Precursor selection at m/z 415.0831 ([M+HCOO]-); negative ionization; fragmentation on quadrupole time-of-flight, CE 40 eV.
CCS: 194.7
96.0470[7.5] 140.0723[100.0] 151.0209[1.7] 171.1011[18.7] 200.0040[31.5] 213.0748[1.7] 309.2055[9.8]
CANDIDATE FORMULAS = C17H20Cl2N2O3 (-0.5 ppm), C12H18F3N4O2PS (+2.4 ppm), C12H17ClF6N2O2 (-9.1 ppm); 158 CHNOPSFCl formulas within 10 ppm
FORMULA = C17H20Cl2N2O3
FRAGMENTS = 200.0040 C9H8Cl2N-, 140.0723 C7H10NO2-, 96.0470 C5H6NO-
SMILES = C1CCN(C(C)=O)CC1(O)C(=O)N1CCc2cc(Cl)cc(Cl)c2C1
